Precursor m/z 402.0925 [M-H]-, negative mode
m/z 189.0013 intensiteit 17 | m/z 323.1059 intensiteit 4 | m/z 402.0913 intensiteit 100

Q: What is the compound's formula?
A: C19H18FN3O4S
Q: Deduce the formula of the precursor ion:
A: C19H17FN3O4S-
Q: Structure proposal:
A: COc1ccc(-c2ccc(C)c(NS(=O)(=O)c3ccc(OC)c(F)c3)c2)nn1
Q: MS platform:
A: Orbitrap ID-X
Q: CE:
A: 20% (normalized)
